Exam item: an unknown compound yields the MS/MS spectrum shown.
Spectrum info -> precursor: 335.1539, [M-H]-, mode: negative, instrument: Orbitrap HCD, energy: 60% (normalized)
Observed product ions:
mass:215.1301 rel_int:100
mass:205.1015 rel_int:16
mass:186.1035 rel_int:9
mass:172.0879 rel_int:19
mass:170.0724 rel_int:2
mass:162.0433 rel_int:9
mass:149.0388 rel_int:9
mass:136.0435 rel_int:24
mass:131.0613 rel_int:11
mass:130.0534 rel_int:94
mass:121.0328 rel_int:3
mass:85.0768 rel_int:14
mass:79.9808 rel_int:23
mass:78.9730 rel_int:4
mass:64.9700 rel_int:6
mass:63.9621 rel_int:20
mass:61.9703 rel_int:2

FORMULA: C16H24N4O2S
SMILES: CCCCS(=O)(=O)N1CCN(Cc2nc3ccccc3[nH]2)CC1
